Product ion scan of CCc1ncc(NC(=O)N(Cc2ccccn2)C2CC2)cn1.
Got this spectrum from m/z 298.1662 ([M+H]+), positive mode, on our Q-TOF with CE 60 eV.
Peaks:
150.0671;100 (C7H8N3O+)|135.0434;99 (C6H5N3O+)|95.0611;45 (C5H7N2+)|92.0502;41 (C6H6N+)|93.0575;30 (C6H7N+)|80.0374;27 (C4H4N2+)|122.0716;18 (C6H8N3+)|80.0499;14 (C5H6N+)|107.0489;14|134.0354;9 (C6H4N3O+)|117.0575;7 (C8H7N+)|123.0555;7|122.0357;4 (C5H4N3O+)|68.0501;4 (C4H6N+)|107.0615;3 (C6H7N2+)|148.0500;3 (C7H6N3O+)|123.0687;2|78.0344;2 (C5H4N+)|96.0458;2 (C5H6NO+)|106.0391;2 (C5H4N3+)
